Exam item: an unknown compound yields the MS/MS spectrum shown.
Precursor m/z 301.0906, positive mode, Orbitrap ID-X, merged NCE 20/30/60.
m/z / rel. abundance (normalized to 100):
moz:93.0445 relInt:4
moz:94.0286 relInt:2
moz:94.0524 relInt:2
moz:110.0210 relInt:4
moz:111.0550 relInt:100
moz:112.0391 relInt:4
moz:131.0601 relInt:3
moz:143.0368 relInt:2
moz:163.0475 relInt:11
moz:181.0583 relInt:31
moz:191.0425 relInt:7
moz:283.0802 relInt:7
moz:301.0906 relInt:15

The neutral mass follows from [M+H]+ as 301.0906 - 1.0073 = 300.0833 Da.
Searched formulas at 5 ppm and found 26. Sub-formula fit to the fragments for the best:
C12H11F3N4O2 -0.3 ppm, 100%
C10H8N10O2 +0.5 ppm, 100%
C13H15F2N2O2P -2.0 ppm, 98%
C9H12F4N4O3 -4.1 ppm, 99%
C9H12N6O6 +5.0 ppm, 96%
Same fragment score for C12H11F3N4O2 and C10H8N10O2; reported formula C12H11F3N4O2 (error -0.3 ppm, RDBE 8).
Proposed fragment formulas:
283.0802 C12H10F3N4O+, loss of water (H2O)
191.0425 C7H6F3N2O+, loss of C5H6N2O
163.0475 C6H6F3N2+, loss of C6H6N2O2
111.0550 C5H7N2O+, loss of C7H5F3N2O
93.0445 C5H5N2+, loss of C7H7F3N2O2
Suggested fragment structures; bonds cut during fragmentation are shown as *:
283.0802 *c1cccnc1NC(=O)Cc1ccn(CC(F)(F)F)n1
191.0425 *C(=O)Cc1ccn(CC(F)(F)F)n1
163.0475 *Cc1ccn(CC(F)(F)F)n1
111.0550 *Nc1ncccc1O
Identified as O=C(Cc1ccn(CC(F)(F)F)n1)Nc1ncccc1O (molecular formula C12H11F3N4O2).
